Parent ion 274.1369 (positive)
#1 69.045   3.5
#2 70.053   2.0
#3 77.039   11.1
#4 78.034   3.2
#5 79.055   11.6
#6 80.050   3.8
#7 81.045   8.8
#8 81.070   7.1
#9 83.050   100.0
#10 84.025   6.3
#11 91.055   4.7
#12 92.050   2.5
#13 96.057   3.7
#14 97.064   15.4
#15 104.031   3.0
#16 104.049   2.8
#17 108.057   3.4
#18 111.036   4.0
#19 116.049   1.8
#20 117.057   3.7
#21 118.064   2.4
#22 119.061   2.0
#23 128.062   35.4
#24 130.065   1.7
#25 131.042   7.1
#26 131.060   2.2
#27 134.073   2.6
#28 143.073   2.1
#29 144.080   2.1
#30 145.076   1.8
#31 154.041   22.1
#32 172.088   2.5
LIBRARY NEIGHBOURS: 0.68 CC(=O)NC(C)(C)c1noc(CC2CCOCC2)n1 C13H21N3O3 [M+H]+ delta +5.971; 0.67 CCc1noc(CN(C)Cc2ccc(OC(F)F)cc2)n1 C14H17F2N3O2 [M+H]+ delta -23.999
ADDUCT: [M+H]+
FORMULA: C12H17F2N3O2
SMILES: Cc1[nH]nc(C(F)F)c1NC(=O)CC1CCOCC1
INSTRUMENT: Bruker timsTOF Pro 2
COLLISION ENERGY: 60 eV
CCS: 158.5
